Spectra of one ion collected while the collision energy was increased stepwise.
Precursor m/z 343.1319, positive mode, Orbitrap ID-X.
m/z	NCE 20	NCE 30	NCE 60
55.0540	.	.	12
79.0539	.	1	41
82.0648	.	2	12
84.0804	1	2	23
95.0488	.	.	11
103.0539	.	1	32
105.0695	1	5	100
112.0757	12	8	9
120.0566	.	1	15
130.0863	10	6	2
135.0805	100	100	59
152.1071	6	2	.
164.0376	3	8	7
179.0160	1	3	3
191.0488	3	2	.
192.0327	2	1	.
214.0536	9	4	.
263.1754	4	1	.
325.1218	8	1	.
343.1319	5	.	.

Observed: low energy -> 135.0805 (C9H11O+) base peak; high energy -> 105.0695 (C8H9+) base peak.
Adduct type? [M+H]+. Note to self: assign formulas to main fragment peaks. 135.0805 C9H11O+; 120.0566 C8H8O+; 112.0757 C6H10NO+; 105.0695 C8H9+; 103.0539 C8H7+; 95.0488 C6H7O+; 84.0804 C5H10N+; 82.0648 C5H8N+. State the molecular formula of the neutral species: C15H22N2O5S. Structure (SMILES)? COc1cccc(CCNS(=O)(=O)N2CCC(C(=O)O)CC2)c1.
